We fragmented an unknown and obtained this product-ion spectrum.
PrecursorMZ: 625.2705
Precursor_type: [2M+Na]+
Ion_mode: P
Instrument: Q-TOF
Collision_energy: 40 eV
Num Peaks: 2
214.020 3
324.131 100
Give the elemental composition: C14H18F3N3O. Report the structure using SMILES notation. CC(C)C1N(C(=O)c2nc[nH]c2C(F)(F)F)CC12CCC2.
